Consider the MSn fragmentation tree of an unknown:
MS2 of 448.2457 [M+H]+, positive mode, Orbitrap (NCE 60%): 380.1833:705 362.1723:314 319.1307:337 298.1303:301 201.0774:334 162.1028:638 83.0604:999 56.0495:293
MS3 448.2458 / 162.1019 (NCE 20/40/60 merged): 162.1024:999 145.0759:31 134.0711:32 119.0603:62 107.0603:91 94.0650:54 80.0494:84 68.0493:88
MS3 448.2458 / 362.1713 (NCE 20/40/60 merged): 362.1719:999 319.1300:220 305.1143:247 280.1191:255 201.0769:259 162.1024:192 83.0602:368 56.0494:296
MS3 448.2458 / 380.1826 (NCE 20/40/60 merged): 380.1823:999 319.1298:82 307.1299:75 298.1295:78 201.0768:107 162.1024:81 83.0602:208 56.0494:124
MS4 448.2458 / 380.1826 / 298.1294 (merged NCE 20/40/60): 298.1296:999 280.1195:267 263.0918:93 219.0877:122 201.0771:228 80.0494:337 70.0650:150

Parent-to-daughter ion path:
C24H30N7O2+, minus C15H18N4O2 gives C9H12N3+
C24H30N7O2+, minus C5H10O gives C19H20N7O+
C24H30N7O2+, minus C5H8 gives C19H22N7O2+
1. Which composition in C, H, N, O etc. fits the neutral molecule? C24H29N7O2
2. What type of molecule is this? Organoheterocyclic compounds > Diazinanes > Piperazines
3. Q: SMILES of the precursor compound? CC(=O)c1c(C)c2cnc(Nc3ccc(N4CCNCC4)cn3)nc2n(C2CCCC2)c1=O
4. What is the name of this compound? Palbociclib
